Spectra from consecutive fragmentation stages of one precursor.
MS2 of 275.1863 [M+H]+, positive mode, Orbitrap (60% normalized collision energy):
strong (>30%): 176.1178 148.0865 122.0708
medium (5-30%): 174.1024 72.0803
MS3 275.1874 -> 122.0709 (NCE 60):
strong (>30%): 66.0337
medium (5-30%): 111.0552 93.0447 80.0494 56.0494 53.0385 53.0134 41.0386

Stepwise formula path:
C15H23N4O+ -(C9H15NO)-> C6H8N3+
{"formula": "C15H22N4O", "smiles": "C1CC(C(=O)N2CCCC2)CCN1c1nccc(C)n1"}
